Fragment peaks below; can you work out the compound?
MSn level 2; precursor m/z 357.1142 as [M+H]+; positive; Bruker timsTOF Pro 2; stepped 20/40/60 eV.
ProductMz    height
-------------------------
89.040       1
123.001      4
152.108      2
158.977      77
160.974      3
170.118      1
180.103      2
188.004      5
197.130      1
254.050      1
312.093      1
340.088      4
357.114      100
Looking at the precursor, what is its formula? C17H23Cl2N2O2+
What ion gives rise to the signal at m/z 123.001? C7H4Cl+
Neutral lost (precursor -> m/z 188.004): C9H15NO2
Which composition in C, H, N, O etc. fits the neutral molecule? C17H22Cl2N2O2
How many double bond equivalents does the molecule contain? 7
Propose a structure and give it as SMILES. NC(=O)C1CCOC1C1CCN(Cc2c(Cl)cccc2Cl)CC1
Proper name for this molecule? (2R,3S)-2-{1-[(2,6-dichlorophenyl)methyl]piperidin-4-yl}oxolane-3-carboxamide
